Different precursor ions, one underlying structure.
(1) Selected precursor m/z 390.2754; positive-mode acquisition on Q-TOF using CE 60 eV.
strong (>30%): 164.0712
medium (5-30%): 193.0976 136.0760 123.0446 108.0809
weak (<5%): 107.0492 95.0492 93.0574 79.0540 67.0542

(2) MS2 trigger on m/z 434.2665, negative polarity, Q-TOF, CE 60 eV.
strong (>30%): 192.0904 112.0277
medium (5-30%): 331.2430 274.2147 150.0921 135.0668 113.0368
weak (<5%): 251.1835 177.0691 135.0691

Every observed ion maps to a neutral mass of 389.2681 from 390.2754 as [M+H]+; 389.2683 from 434.2665 as [M+HCOO]-.
Molecular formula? C22H35N3O3. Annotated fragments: from the [M+H]+ precursor, 193.0976 C10H13N2O2+; 164.0712 C9H10NO2+; 136.0760 C8H10NO+; 108.0809 C7H10N+; 93.0574 C6H7N+. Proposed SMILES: CCc1cc(C(=O)N(CC(=O)NC)CC2CCC(C(C)C)CC2)cn(C)c1=O.
